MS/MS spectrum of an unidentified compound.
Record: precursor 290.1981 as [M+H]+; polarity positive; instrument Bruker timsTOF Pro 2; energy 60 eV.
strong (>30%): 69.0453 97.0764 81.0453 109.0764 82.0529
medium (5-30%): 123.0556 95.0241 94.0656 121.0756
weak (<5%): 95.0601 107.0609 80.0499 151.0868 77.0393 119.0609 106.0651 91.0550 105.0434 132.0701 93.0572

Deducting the [M+H]+ adduct from the precursor gives 290.1981 - 1.0073 = 289.1908 Da.
8 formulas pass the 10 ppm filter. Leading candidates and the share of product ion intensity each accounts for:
C15H23N5O +1.9 ppm, 96%
C12H24FN5O2 -2.0 ppm, 88%
C13H28N3O2P -3.8 ppm, 88%
C12H27N5OS -9.7 ppm, 87%
Of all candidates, C15H23N5O explains the product ions best (+1.9 ppm, RDBE 7).
Sub-formulas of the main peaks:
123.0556 C6H7N2O+, loss of C9H17N3
121.0756 C7H9N2+, loss of C8H15N3O
109.0764 C6H9N2+, loss of C9H15N3O
97.0764 C5H9N2+, loss of C10H15N3O
95.0241 C4H3N2O+, loss of C11H21N3
94.0656 C6H8N+, loss of C9H16N4O
82.0529 C4H6N2+, loss of C11H18N3O
81.0453 C4H5N2+, loss of C11H19N3O
69.0453 C3H5N2+, loss of C12H19N3O
Fragment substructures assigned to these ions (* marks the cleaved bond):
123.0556 *CCOC(*)c1cn[nH]c1
109.0764 *Cc1cncn1CC
97.0764 *c1cncn1CC
95.0241 *OC(*)c1cn[nH]c1
The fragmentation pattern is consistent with CCn1cncc1CNCC1CCCOC1c1cn[nH]c1, formula C15H23N5O.
